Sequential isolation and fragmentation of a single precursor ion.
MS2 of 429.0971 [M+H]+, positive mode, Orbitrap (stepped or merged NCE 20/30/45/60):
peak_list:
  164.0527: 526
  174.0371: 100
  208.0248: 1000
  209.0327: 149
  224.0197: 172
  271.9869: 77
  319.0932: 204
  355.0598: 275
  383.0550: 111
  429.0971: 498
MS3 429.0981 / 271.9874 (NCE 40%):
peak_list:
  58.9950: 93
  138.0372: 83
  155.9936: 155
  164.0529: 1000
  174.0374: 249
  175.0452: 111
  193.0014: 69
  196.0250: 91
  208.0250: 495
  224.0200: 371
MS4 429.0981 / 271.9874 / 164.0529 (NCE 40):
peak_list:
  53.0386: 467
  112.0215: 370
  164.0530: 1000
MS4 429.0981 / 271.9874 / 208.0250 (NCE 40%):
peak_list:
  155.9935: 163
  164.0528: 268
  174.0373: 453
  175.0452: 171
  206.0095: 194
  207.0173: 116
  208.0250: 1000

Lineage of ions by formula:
C18H25N2O4S3+, minus C8H15NO2 gives C10H10NO2S3+, minus O2S gives C10H10NS2+
- Which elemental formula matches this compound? C18H24N2O4S3
- Compound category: Organoheterocyclic compounds > Piperidines > Piperidinecarboxylic acids and derivatives
- Connectivity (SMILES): CCOC(=O)C1CCCN(S(=O)(=O)c2cc(-c3nc(C)c(C)s3)sc2C)C1
- Name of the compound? ETHYL 1-{[5-(4,5-DIMETHYL-1,3-THIAZOL-2-YL)-2-METHYLTHIOPHEN-3-YL]SULFONYL}PIPERIDINE-3-CARBOXYLATE
